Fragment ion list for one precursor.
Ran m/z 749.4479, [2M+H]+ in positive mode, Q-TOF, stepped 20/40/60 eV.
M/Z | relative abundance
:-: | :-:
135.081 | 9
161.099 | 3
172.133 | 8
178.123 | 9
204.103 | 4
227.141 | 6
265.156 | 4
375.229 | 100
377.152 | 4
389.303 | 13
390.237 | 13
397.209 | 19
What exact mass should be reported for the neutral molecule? 374.2206. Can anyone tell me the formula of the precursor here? C42H61N4O8+. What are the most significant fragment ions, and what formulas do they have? 375.229 C21H31N2O4+; 178.123 C11H16NO+; 135.081 C9H11O+. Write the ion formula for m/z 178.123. C11H16NO+. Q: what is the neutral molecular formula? C21H30N2O4. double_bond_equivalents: 8. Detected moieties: urea, benzene ring. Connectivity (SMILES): CCOc1ccc(C2CC2NC(=O)N2CCOC3(CCOCC3)CC2)cc1.
